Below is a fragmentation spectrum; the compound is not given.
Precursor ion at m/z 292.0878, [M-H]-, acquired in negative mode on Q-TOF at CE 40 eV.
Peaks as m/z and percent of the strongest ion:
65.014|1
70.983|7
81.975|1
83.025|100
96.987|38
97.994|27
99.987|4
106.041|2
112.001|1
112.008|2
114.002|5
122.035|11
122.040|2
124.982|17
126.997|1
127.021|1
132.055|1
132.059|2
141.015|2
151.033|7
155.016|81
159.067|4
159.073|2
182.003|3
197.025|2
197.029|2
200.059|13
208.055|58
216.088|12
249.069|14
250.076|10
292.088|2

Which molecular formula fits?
C12H15N5O2S
What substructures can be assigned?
amide, pyrazole, thiazole
Compound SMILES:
CC(=O)Nc1nc(C(=O)N(C)Cc2cnn(C)c2)cs1
Can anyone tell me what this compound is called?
2-acetamido-N-methyl-N-[(1-methyl-1H-pyrazol-4-yl)methyl]-1,3-thiazole-4-carboxamide
